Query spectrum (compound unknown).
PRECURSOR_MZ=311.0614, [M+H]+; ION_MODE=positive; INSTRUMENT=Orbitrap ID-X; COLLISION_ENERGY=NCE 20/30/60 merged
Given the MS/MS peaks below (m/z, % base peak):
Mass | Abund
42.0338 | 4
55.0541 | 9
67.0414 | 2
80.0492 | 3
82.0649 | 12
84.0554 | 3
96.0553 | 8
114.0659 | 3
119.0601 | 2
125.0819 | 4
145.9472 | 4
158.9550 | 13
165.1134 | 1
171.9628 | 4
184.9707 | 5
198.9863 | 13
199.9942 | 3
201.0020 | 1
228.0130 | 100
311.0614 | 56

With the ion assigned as [M+H]+, the free molecule has mass 311.0614 - 1.0073 = 310.0541.
The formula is C11H15BrN6 (-0.1 ppm, RDBE 7).
Top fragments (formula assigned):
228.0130 C8H11BrN3+, loss of C3H5N3
198.9863 C7H8BrN2+, loss of C4H8N4
158.9550 C4H4BrN2+, loss of C7H12N4
82.0649 C5H8N+, loss of C6H8BrN5
55.0541 C4H7+, loss of C7H9BrN6
Cleaved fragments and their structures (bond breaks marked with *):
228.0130 *CN1CC(Cn2cc(Br)cn2)C1
198.9863 *CC(C*)Cn1cc(Br)cn1
158.9550 *Cn1cc(Br)cn1
82.0649 *CC1CN(C*)C1
Candidate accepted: Cn1ncnc1CN1CC(Cn2cc(Br)cn2)C1, C11H15BrN6.
